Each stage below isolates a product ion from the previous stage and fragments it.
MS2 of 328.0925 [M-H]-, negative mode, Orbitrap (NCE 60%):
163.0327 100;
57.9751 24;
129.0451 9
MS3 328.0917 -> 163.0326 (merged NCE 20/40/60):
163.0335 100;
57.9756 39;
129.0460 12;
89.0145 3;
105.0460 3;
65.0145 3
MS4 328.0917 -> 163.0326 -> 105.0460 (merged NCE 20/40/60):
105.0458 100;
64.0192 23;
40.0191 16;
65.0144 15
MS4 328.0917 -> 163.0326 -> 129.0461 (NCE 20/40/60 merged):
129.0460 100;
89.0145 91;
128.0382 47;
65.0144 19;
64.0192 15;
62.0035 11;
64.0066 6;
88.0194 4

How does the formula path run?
C17H15FN3OS- -(C9H8FNO)-> C8H7N2S- -(C2H2S)-> C6H5N2-
C17H15FN3OS- -(C9H8FNO)-> C8H7N2S- -(H2S)-> C8H5N2-
Molecular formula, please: C17H16FN3OS
What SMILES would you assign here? Cc1cc(C)c(C#N)c(SCCC(=O)Nc2ccc(F)cc2)n1
What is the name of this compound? 3-[(3-cyano-4,6-dimethyl-2-pyridinyl)sulfanyl]-N-(4-fluorophenyl)propanamide
